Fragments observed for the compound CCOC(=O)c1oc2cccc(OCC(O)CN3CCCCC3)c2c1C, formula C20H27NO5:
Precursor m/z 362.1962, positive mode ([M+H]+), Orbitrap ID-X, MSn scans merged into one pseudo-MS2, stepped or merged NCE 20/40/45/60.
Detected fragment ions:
strong (>30%): 98.0962 [C6H12N+] 124.1118 [C8H14N+] 142.1224 [C8H16NO+] 362.1958 [C20H28NO5+]
medium (5-30%): 41.0386 [C3H5+] 42.0338 [C2H4N+] 55.0542 [C4H7+] 70.0649 [C4H8N+] 84.0805 [C5H10N+] 94.0650 [C6H8N+] 126.1275 [C8H16N+] 259.0962 [C15H15O4+]
